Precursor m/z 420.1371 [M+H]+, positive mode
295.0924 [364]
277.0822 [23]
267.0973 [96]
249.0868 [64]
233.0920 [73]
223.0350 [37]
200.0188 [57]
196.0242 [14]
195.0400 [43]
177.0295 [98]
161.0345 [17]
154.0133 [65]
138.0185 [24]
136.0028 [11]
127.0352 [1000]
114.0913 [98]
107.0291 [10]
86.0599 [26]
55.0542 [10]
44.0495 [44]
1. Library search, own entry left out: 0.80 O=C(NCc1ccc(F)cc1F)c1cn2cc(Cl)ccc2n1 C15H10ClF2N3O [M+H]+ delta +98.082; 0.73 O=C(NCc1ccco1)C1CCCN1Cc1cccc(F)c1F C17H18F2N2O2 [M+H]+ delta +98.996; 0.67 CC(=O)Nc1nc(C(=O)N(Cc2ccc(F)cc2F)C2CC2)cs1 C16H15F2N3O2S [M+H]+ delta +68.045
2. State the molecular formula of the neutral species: C20H19F2N3O5
3. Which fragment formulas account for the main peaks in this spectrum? 177.0295 C8H5N2O3+; 127.0352 C7H5F2+; 114.0913 C6H12NO+
4. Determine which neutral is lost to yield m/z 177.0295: C12H15F2NO2
5. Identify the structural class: Pyridines and derivatives / Pyridinecarboxylic acids and derivatives
6. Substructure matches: amide, lactam, benzene ring, pyridine, aryl fluoride
7. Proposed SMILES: CC1CCOC2Cn3cc(C(=O)NCc4ccc(F)cc4F)c(=O)c(O)c3C(=O)N12
8. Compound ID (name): Dolutegravir
9. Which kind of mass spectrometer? Orbitrap ID-X
10. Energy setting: NCE 60%
